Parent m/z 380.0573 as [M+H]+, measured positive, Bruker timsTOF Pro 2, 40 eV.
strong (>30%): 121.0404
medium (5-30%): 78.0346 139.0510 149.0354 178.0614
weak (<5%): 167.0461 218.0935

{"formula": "C17H15Cl2N3O3", "groups": "amide; benzene ring; pyridine; pyrrolidine; aryl chloride", "name": "6-[3-(3,4-dichlorophenoxy)pyrrolidine-1-carbonyl]pyridine-3-carboxamide", "smiles": "NC(=O)c1ccc(C(=O)N2CCC(Oc3ccc(Cl)c(Cl)c3)C2)nc1"}
